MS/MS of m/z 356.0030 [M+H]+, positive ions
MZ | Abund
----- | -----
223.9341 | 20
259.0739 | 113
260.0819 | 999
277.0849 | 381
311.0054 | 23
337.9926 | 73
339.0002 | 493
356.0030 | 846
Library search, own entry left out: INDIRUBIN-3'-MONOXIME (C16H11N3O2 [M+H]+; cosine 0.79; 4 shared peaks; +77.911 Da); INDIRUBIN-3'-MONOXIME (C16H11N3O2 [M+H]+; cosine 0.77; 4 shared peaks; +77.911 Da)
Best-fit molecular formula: C16H10BrN3O2
Substructure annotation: benzene ring; indole; aryl bromide
Which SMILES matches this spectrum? O=Nc1c(-c2c(O)[nH]c3cc(Br)ccc23)[nH]c2ccccc12
Instrument: Orbitrap ID-X
Energy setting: NCE 20
